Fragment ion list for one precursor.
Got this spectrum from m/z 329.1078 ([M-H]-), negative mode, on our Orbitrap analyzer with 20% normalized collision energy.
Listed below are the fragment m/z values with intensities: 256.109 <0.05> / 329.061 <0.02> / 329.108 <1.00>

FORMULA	C16H18N4O2S
NAME	N-(5-methyl-1,3,4-thiadiazol-2-yl)-5-oxo-1-(1-phenylethyl)pyrrolidine-3-carboxamide
SMILES	Cc1nnc(NC(=O)C2CC(=O)N(C(C)c3ccccc3)C2)s1
